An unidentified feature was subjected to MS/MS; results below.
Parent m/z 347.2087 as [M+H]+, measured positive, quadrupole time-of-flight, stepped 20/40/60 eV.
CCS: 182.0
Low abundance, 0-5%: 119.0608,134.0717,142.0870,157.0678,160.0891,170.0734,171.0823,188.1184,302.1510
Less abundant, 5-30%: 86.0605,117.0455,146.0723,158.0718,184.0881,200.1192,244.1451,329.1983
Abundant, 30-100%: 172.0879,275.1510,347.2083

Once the [M+H]+ adduct is accounted for, M = 347.2087 - 1.0073 = 346.2014 Da.
Mass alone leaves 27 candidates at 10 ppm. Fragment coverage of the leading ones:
C16H31N2O4P -2.1 ppm, 89%
C9H28FN8O3P +2.4 ppm, 80%
C17H31ClN2O3 -2.6 ppm, 88%
C18H26N4O3 +2.7 ppm, 99%
Formula C18H26N4O3 matches the most product ion signal (+2.7 ppm, 8 rings plus double bonds).
Major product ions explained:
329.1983 C18H25N4O2+, loss of water (H2O)
275.1510 C14H19N4O2+, loss of C4H8O
244.1451 C14H18N3O+, loss of C4H9NO2
200.1192 C12H14N3+, loss of C6H13NO3
172.0879 C10H10N3+, loss of C8H17NO3
146.0723 C8H8N3+, loss of C10H19NO3
86.0605 C4H8NO+, loss of C14H19N3O2
On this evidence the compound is 2-{[4-(3-cyano-4-methylpyridin-2-yl)-6,6-dimethylmorpholin-2-yl]methoxy}-N,N-dimethylacetamide (C18H26N4O3), SMILES N#Cc1c(C)ccnc1N1CC(COCC(=O)N(C)C)OC(C)(C)C1.
